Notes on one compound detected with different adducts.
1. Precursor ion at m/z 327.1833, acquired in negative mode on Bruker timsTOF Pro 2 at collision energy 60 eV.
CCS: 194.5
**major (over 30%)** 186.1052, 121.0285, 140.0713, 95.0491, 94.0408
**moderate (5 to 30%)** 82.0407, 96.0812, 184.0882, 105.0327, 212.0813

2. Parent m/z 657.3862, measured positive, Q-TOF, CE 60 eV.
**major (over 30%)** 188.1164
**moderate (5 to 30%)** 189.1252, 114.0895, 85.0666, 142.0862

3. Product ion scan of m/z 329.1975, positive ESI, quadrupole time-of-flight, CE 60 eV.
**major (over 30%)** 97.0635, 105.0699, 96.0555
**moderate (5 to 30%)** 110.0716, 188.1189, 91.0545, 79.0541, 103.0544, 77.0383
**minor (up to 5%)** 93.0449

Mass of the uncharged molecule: 328.1906 from 327.1833 as [M-H]-; 328.1895 from 657.3862 as [2M+H]+; 328.1902 from 329.1975 as [M+H]+.
Q: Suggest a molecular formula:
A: C18H24N4O2
Q: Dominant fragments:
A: from the [M-H]- precursor, 186.1052 C11H12N3-, 140.0713 C7H10NO2-, 95.0491 C6H7O-, 94.0408 C4H4N3-, 82.0407 C3H4N3-
Q: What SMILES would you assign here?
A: CC(C)(C)C(=O)NCC(=O)Nc1cc(CCc2ccccc2)n[nH]1
